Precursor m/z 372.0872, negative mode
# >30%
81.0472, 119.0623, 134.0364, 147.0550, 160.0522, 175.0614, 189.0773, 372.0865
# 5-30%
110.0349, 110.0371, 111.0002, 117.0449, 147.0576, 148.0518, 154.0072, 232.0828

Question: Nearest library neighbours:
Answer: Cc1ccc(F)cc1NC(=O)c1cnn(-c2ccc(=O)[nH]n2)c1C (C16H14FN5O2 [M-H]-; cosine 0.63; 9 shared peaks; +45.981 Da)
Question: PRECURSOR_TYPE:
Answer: [M-H]-
Question: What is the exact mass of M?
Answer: 373.0942
Question: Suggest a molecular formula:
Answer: C17H16ClN5O3
Question: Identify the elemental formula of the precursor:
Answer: C17H15ClN5O3-
Question: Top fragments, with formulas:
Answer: 232.0828 C10H10N5O2-, 175.0614 C8H7N4O-, 160.0522 C8H6N3O-, 134.0364 C6H4N3O-, 81.0472 C4H5N2-
Question: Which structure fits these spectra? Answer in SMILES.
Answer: COc1ccc(Cl)cc1CNC(=O)c1cnn(-c2ccc(=O)[nH]n2)c1C
Question: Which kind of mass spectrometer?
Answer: Bruker timsTOF Pro 2
Question: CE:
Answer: 40 eV
Question: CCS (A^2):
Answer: 199.8
